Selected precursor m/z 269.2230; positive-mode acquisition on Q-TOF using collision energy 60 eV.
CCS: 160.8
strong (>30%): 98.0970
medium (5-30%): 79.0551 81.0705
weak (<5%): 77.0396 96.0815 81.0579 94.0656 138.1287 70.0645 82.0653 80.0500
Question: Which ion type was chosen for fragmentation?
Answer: [M+H]+
Question: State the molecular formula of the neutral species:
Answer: C15H28N2O2
Question: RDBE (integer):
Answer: 3
Question: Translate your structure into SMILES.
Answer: CCNCC1CCN(C(=O)C2CCOC2CC)CC1
